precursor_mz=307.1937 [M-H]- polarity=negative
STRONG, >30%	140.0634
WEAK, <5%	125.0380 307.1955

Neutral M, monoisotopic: 308.2012. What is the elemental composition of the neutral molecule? C16H25FN4O. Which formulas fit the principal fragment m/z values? 140.0634 C6H7FN3-. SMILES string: CCc1ncnc(NC2CCCC(C(=O)NC(C)C)C2)c1F. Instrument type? Bruker timsTOF Pro 2. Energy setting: 40 eV. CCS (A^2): 176.3.
